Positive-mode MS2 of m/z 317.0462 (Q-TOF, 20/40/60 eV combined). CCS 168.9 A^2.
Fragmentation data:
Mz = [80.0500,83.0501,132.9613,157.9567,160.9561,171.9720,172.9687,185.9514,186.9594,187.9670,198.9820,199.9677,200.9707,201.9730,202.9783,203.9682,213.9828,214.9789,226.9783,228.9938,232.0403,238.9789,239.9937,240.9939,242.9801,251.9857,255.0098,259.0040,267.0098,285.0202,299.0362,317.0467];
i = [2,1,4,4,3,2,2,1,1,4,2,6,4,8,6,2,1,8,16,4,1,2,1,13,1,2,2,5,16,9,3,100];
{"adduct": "[M+H]+", "formula": "C13H14Cl2N2O3", "smiles": "COC1CC(CO)N(c2nc3cc(Cl)cc(Cl)c3o2)C1"}
